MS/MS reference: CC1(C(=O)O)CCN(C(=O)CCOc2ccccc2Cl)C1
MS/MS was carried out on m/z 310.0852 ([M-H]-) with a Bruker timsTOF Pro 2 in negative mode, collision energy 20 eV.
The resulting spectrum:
ABUNDANT: 126.9954 [C6H4ClO-] 182.0824 [C9H12NO3-]
LESS ABUNDANT: 138.0922 [C8H12NO-] 310.0848 [C15H17ClNO4-]
